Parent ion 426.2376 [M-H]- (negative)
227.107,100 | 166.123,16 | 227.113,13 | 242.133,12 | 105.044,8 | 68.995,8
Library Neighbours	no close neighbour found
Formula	C22H32F3N3O2
Fragments	227.113 C12H15F2NO-; 166.123 C10H16NO-; 105.044 C6H5N2-; 68.995 CF3-
Smiles	Cn1ccc(C(NC(=O)C2CCC(NC(=O)CC3CCCCC3)CC2)C(F)(F)F)c1
Instrument	Bruker timsTOF Pro 2
Collision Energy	60 eV
Ccs	201.1
